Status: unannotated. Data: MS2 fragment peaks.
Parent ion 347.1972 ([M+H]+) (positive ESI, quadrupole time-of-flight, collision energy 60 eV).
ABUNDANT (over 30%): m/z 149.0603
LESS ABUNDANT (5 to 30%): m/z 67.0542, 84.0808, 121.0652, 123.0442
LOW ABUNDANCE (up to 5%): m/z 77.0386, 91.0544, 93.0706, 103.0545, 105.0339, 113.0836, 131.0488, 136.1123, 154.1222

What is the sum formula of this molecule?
C19H26N2O4
What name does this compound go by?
2-(2,3-dihydro-1,4-benzodioxin-6-yl)-N-[(1R,2S)-2-(3-hydroxypyrrolidin-1-yl)cyclopentyl]acetamide
Which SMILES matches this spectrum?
O=C(Cc1ccc2c(c1)OCCO2)NC1CCCC1N1CCC(O)C1
